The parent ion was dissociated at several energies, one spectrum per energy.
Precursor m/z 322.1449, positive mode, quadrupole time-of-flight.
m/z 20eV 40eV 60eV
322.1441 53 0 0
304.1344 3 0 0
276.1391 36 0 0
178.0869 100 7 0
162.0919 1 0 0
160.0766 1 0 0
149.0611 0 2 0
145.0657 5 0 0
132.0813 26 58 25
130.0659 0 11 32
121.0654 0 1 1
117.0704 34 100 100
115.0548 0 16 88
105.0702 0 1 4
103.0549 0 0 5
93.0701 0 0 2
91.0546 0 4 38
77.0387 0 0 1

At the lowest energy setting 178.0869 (C10H12NO2+) is the base peak; at the highest, 117.0704 (C9H9+) is.
How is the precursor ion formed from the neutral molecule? [M+H]+
Determine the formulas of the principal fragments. 276.1391 C19H18NO+, 178.0869 C10H12NO2+, 132.0813 C9H10N+, 130.0659 C9H8N+, 117.0704 C9H9+, 115.0548 C9H7+, 91.0546 C7H7+
Q: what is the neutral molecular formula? C20H19NO3
Enter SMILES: O=C(O)C1CN(C(=O)C2Cc3ccccc3C2)Cc2ccccc21
